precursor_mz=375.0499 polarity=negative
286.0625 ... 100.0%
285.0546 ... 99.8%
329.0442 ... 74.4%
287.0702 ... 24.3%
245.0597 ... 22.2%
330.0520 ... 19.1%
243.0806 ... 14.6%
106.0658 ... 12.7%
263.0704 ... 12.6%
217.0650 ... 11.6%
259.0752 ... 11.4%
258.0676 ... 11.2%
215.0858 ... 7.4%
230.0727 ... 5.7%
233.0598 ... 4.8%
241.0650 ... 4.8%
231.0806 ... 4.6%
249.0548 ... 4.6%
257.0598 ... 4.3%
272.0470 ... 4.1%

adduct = [M-H]-
formula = C21H12O7
precursor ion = C21H11O7-
fragments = 330.0520 C20H10O5-, 329.0442 C20H9O5-, 287.0702 C19H11O3-, 286.0625 C19H10O3-, 285.0546 C19H9O3-
smiles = O=C(O)c1ccc2c(c1)C1(OC2=O)c2ccc(O)cc2Oc2cc(O)ccc21
name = 6-Carboxyfluorescein
instrument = Orbitrap ID-X
collision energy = NCE 60
